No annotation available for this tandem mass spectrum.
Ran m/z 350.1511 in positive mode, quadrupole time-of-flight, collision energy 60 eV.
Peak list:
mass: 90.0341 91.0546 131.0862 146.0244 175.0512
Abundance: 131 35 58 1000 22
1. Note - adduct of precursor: [M+H]+
2. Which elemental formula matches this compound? C20H19N3O3
3. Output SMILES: CC1c2ccccc2CCN1C(=O)Cn1c(=O)[nH]c2ccccc2c1=O
